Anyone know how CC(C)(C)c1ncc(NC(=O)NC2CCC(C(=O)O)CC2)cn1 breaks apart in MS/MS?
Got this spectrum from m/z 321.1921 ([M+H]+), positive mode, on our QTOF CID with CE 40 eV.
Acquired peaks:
strong, over 30%:
178.098 [C9H12N3O+]
medium, 5 to 30%:
137.095, 152.119 [C8H14N3+], 163.075
weak, up to 5%:
122.036 [C5H4N3O+], 137.072 [C7H9N2O+], 162.067 [C8H8N3O+]
Ion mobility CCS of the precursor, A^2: 191.9
